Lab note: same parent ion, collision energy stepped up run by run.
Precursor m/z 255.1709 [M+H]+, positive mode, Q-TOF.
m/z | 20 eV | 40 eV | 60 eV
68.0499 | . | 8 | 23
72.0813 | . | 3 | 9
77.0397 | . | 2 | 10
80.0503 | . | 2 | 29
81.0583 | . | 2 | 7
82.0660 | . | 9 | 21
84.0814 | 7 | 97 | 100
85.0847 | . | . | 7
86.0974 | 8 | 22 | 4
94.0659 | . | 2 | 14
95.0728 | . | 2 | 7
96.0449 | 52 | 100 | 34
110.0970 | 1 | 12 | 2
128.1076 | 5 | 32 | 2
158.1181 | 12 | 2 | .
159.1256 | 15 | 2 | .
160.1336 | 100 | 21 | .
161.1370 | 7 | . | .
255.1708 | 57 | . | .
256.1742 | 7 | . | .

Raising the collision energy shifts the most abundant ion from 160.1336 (C8H18NO2+) to 84.0814 (C5H10N+).
Formula: C13H22N2O3
Smiles: COCC1CN(Cc2cnoc2C)CC(C)(C)O1
